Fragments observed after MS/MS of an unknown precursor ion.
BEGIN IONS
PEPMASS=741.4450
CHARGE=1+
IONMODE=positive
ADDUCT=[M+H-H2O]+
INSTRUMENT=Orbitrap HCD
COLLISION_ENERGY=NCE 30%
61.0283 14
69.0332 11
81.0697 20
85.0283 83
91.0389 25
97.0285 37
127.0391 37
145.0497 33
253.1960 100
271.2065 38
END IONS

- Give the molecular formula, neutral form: C39H66O14
- Write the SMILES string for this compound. CC(C)CCC1(O)OC2C(O)C3C4CCC5CC(OC6OC(CO)C(O)C(O)C6OC6OC(CO)C(O)C(O)C6O)CCC5(C)C4CCC3(C)C2C1C
- Name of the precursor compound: Anemarrhenasaponin I
